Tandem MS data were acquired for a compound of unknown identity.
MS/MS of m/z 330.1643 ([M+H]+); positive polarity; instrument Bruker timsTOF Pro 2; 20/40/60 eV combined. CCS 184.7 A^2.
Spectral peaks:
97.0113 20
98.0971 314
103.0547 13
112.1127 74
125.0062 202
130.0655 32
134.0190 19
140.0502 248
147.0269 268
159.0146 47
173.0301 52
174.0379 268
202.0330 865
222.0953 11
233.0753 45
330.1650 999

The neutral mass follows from [M+H]+ as 330.1643 - 1.0073 = 329.1570 Da.
Formula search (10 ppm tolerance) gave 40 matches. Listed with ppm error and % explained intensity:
C12H22F3N3O4 +2.4 ppm, 78%
C18H23N3OS +2.6 ppm, 100%
C10H19N9O4 +3.1 ppm, 81%
C8H21F2N9OS +3.8 ppm, 77%
Formula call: C18H23N3OS | +2.6 ppm | RDBE 9
Interpreting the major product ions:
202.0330 C11H8NOS+, loss of C7H16N2
174.0379 C10H8NS+, loss of C8H16N2O
173.0301 C10H7NS+, loss of C8H17N2O
112.1127 C7H14N+, loss of C11H10N2OS
98.0971 C6H12N+, loss of C12H12N2OS
Possible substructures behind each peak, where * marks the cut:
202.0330 *C(=O)c1ccc(-c2ccsc2)nc1C
174.0379 *c1ccc(-c2ccsc2)nc1C
173.0301 *c1ccc(-c2ccsc2)nc1C
112.1127 *C1CCN(CC)CC1
This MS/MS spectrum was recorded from CCN1CCC(NC(=O)c2ccc(-c3ccsc3)nc2C)CC1, which has the formula C18H23N3OS.
